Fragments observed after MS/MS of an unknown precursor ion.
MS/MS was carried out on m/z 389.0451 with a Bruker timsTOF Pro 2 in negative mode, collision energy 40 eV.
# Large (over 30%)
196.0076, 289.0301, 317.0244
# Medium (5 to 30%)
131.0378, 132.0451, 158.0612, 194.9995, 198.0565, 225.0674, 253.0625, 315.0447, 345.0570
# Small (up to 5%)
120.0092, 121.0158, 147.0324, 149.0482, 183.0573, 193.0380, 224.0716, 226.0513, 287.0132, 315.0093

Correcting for [M-H]-, the parent compound comes out at 389.0451 + 1.0073 = 390.0524 Da.
formula_candidates=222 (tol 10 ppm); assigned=C17H14N2O7S; error=+0.5 ppm; rdbe=12
So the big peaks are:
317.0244 C14H9N2O5S-, loss of C3H4O2
289.0301 C13H9N2O4S-, loss of C4H4O3
196.0076 C8H6NO3S-, loss of C9H7NO4
132.0451 C8H6NO-, loss of C9H7NO6S
131.0378 C8H5NO-, loss of C9H8NO6S
Taken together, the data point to O=C1Cc2cc(S(=O)(=O)Nc3cc4c(cc3C(=O)O)OCCO4)ccc2N1 (C17H14N2O7S).
